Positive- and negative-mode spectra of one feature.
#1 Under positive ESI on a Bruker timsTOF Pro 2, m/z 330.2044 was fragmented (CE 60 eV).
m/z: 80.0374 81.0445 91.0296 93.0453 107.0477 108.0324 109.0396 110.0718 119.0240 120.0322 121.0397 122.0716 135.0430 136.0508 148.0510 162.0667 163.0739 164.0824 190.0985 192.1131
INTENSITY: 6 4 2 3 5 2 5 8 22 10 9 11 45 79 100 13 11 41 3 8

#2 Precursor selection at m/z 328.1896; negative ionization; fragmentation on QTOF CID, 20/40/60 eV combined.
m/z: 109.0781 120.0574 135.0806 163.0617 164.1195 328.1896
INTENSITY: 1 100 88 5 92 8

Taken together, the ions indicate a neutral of 329.1971 from 330.2044 as [M+H]+; 329.1969 from 328.1896 as [M-H]-.
What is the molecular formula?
C16H23N7O
What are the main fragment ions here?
from the [M+H]+ precursor, 164.0824 C8H10N3O+; 162.0667 C8H8N3O+; 148.0510 C7H6N3O+; 136.0508 C6H6N3O+; 119.0240 C6H3N2O+
What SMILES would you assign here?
C(C)N(CC)c1ccc(NC(=O)NCc2nncn2C2CC2)cn1
